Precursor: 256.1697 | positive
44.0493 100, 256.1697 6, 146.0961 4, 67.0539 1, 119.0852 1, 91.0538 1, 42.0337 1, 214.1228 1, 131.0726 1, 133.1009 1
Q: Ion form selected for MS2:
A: [M+H]+
Q: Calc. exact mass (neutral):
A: 255.1623
Q: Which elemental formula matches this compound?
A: C17H21NO
Q: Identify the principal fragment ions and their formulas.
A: 146.0961 C10H12N+
Q: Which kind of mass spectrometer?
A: Orbitrap ID-X
Q: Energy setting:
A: NCE 45%
